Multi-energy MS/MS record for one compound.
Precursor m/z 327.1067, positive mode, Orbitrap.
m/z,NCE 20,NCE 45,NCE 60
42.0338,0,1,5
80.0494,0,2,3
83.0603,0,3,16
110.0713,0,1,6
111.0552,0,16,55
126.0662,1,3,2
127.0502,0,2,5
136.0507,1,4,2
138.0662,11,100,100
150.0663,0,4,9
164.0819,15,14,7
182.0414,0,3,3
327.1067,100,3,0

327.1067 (C14H14F3N4O2+) is most intense at low collision energy but is overtaken by 138.0662 (C6H8N3O+) at high collision energy.
1. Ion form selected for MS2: [M+H]+
2. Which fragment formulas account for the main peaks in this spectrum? 164.0819 C8H10N3O+; 138.0662 C6H8N3O+; 111.0552 C5H7N2O+; 83.0603 C4H7N2+
3. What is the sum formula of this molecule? C14H13F3N4O2
4. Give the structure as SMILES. Cn1ccnc(N2CC(Oc3ccnc(C(F)(F)F)c3)C2)c1=O
